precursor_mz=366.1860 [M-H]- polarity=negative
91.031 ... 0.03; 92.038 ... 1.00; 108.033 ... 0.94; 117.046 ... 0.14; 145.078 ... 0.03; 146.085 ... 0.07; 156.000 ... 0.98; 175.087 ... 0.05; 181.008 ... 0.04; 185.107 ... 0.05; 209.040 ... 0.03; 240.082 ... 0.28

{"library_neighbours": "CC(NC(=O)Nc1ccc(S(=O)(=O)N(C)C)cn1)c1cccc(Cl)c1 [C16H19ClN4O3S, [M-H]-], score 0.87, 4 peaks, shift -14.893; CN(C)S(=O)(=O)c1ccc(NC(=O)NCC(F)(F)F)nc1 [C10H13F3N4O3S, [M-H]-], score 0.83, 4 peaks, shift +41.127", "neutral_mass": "367.1930", "candidate_formulas": "C18H29N3O3S (+0.9 ppm), C15H27F2N3O5 (+3.8 ppm), C14H28F2N5O2P (-4.3 ppm), C15H25N7O4 (-9.6 ppm); 43 CHNOPSFCl formulas within 10 ppm", "formula": "C18H29N3O3S", "precursor_ion": "C18H28N3O3S-", "smiles": "CC(C)C(O)C1(CNc2ccc(S(=O)(=O)N3CCCCC3)cn2)CC1", "instrument": "Bruker timsTOF Pro 2", "collision_energy": "60 eV", "ccs": "195.8"}
